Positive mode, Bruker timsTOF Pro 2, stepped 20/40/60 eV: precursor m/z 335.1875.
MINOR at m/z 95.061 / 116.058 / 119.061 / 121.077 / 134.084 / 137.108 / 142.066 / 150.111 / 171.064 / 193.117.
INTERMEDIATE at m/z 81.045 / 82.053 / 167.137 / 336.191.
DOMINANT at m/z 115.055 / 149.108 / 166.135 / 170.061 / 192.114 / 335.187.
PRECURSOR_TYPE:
[M+H]+
What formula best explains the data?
C20H22N4O
State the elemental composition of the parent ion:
C20H23N4O+
Connectivity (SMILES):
[nH]1ccnc1CC1CCN(C(=O)c2ccc(-c3ccccc3)[nH]2)CC1
